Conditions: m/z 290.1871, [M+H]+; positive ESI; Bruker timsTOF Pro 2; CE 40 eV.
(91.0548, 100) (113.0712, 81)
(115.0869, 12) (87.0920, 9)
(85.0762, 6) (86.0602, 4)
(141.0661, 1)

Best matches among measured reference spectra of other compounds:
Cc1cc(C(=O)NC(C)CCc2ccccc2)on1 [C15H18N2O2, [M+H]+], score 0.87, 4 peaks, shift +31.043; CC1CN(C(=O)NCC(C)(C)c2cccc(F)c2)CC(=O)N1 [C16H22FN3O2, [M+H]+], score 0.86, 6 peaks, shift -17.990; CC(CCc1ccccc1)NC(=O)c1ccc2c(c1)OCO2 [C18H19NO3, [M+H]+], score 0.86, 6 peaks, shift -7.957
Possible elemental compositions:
C16H23N3O2 (+2.8 ppm), C15H28ClNO2 (-3.6 ppm), C11H23F4N3O (+7.3 ppm), C9H20FN9O (+8.1 ppm), C11H21F2N7 (-9.8 ppm); 10 CHNOPSFCl formulas within 10 ppm
Deduce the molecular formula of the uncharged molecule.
C16H23N3O2
Identify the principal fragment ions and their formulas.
115.0869 C5H11N2O+; 113.0712 C5H9N2O+; 91.0548 C7H7+; 87.0920 C4H11N2+; 86.0602 C4H8NO+; 85.0762 C4H9N2+
Structure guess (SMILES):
CCC(Cc1ccccc1)NC(=O)N1CCN(C)C(=O)C1
